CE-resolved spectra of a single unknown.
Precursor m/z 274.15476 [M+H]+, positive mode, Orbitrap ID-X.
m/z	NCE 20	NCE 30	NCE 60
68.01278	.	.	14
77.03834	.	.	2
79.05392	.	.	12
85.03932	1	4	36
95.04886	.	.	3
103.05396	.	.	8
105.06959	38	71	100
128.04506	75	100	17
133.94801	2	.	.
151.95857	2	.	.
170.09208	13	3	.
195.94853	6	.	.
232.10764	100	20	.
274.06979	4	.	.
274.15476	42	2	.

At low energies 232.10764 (C12H14N3O2+) dominates the spectrum; 105.06959 (C8H9+) does so at high energies.
fragments: 232.10764 C12H14N3O2+, 170.09208 C7H12N3O2+, 128.04506 C4H6N3O2+, 105.06959 C8H9+, 85.03932 C3H5N2O+, 79.05392 C6H7+
formula: C15H19N3O2
smiles: CC(C)n1c(=O)cc(NC(C)c2ccccc2)[nH]c1=O
name: Mavacamten
